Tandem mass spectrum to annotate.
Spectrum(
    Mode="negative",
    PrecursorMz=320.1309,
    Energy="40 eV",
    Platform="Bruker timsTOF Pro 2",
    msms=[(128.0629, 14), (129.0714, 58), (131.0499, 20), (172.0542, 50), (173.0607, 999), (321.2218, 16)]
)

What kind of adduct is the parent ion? [M-H]-
Which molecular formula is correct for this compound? C20H19NO3
Library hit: N-(2,5-dimethylphenyl)-6,8-dimethyl-4-oxo-4H-chromene-2-carboxamide
2D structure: c1(NC(=O)c2cc(=O)c3cc(C)cc(C)c3o2)cc(C)ccc1C
